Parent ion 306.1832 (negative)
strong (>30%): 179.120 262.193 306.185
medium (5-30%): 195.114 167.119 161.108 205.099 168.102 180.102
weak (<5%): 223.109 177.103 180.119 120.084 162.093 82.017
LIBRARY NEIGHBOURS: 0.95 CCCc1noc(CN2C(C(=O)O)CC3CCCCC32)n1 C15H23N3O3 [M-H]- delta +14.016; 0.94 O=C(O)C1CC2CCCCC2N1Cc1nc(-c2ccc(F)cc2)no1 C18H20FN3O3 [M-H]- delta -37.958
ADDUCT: [M-H]-
FORMULA: C16H25N3O3
PRECURSOR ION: C16H24N3O3-
FRAGMENTS: 262.193 C15H24N3O-, 223.109 C11H15N2O3-, 180.102 C10H14NO2-, 179.120 C10H15N2O-, 168.102 C9H14NO2-
GROUPS: carboxylic acid; tertiary amine; pyrrolidine
SMILES: CC(C)Cc1noc(CN2C(C(=O)O)CC3CCCCC32)n1
INSTRUMENT: Bruker timsTOF Pro 2
COLLISION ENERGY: 20 eV
CCS: 183.2
